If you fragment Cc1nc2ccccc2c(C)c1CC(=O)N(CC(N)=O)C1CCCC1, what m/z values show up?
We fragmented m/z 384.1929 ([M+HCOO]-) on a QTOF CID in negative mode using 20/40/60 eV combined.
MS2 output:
INTENSE: 167.081, 170.097
MODERATE: 196.074
FAINT: 252.083
Collision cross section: 198.9
